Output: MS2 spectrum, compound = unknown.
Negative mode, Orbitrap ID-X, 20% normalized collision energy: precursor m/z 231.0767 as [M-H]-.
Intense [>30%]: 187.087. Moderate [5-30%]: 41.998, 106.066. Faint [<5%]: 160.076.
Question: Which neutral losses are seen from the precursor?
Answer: CO2 (carbon dioxide) to 187.087
Question: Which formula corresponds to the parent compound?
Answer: C12H12N2O3
Question: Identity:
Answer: 1-(3-methylphenyl)-6-oxo-1,4,5,6-tetrahydropyridazine-3-carboxylic acid
Question: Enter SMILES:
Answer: Cc1cccc(N2N=C(C(=O)O)CCC2=O)c1
